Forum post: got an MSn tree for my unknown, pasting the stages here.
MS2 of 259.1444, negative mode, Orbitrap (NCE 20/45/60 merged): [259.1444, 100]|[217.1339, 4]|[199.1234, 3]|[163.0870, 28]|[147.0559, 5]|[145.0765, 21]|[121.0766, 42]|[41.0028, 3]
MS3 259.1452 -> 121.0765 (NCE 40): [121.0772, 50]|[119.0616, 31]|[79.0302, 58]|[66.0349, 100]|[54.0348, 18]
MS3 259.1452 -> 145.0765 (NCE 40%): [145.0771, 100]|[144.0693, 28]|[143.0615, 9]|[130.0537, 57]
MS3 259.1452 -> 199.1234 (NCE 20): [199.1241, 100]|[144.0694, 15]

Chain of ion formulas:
C15H19N2O2- -(C8H10O2)-> C7H9N2-
C15H19N2O2- -(C6H10O2)-> C9H9N2-
C15H19N2O2- -(C2H4O2)-> C13H15N2-
- What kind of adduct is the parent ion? [M-H]-
- Chemical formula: C15H20N2O2
- Assigned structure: CC(=O)Nc1cccc(NC(=O)C2CC2(C)C)c1C
